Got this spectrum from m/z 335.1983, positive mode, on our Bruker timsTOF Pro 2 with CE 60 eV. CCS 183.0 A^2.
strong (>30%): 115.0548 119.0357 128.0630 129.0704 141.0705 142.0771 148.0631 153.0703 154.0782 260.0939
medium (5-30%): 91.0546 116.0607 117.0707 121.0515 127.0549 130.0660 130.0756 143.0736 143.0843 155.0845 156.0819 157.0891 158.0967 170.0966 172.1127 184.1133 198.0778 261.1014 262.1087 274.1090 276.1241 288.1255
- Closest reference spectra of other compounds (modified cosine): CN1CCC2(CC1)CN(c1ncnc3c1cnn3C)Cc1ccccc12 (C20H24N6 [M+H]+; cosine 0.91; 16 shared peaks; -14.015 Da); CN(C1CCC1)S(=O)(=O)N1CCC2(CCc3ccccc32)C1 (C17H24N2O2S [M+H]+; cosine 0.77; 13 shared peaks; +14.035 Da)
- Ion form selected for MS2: [M+H]+
- Neutral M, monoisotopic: 334.1906
- Formulas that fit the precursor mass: C19H22N6 (+1.3 ppm), C15H30N2O4S (-4.8 ppm), C13H27ClN6O2 (+7.8 ppm); 30 CHNOPSFCl formulas within 10 ppm
- Formula: C19H22N6
- Informative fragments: 91.0546 = benzyl/tropylium
- In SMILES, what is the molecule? CN1CCC2(CC1)CN(c1ncnc3[nH]ncc13)Cc1ccccc12
